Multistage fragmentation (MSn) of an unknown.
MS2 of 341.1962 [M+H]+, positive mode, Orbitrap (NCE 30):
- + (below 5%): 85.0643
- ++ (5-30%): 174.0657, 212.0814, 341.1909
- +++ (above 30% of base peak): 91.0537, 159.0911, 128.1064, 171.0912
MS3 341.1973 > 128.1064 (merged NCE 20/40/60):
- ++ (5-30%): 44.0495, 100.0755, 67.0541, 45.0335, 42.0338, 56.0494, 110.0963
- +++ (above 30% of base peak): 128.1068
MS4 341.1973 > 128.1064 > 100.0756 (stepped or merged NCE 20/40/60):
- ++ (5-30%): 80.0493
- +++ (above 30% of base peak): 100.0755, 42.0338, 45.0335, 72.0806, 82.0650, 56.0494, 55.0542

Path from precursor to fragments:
C19H25N4O2+ -(C12H11N3O)-> C7H14NO+ -(C2H4)-> C5H10NO+
- Composition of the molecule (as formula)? C19H24N4O2
- Give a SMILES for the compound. O=C(NCc1cnn(Cc2ccccc2)c1)N1CCOCC2(CC2)C1
